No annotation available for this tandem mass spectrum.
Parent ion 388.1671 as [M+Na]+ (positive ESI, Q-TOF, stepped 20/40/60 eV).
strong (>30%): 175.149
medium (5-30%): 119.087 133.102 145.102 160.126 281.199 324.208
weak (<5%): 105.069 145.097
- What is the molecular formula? C18H27N3O3S
- Does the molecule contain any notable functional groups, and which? phenol, benzene ring
- SMILES: CCCn1c(O)nnc1S(=O)(=O)Cc1c(C)cc(C(C)(C)C)cc1C
